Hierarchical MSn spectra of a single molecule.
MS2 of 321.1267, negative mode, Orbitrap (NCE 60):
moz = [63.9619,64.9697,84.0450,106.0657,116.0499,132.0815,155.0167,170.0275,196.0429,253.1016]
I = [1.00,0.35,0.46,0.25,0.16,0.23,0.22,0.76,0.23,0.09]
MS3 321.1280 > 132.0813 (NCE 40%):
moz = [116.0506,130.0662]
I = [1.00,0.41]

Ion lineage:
C16H21N2O3S- -(C7H11NO3S)-> C9H10N-
1. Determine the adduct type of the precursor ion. [M-H]-
2. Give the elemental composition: C16H22N2O3S
3. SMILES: Cc1ccccc1S(=O)(=O)NC1CCN(C(=O)C2CC2)CC1
